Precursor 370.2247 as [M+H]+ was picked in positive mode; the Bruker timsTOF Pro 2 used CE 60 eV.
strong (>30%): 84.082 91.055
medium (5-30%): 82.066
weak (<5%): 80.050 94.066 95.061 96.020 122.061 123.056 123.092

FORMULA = C20H27N5O2
GROUPS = amide, secondary amine, benzene ring, piperidine
SMILES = O=C(c1cn(C2CCNCC2)nn1)N1CCC(OCc2ccccc2)CC1
